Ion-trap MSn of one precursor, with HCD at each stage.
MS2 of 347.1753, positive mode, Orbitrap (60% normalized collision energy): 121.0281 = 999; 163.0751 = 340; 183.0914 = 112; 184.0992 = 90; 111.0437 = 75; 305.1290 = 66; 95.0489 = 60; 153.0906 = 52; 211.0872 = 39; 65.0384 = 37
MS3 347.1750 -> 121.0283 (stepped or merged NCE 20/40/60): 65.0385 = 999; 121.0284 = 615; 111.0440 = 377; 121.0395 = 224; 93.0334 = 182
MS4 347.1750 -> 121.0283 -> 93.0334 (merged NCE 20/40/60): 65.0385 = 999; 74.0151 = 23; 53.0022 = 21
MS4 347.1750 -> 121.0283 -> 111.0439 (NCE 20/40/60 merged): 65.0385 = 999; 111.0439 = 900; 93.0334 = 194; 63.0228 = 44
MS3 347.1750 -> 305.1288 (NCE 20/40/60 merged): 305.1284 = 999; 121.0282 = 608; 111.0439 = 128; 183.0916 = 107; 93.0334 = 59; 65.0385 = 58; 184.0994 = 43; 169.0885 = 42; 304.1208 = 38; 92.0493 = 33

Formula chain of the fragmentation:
C22H23N2O2+ -(C15H18N2)-> C7H5O2+ -(CO)-> C6H5O+
C22H23N2O2+ -(C3H6)-> C19H17N2O2+
{"adduct": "[M+H]+", "formula": "C22H22N2O2", "smiles": "CCCOc1cccc(C(=O)Nc2ccc(Cc3ccncc3)cc2)c1", "name": "3-propoxy-N-[4-(pyridin-4-ylmethyl)phenyl]benzamide"}
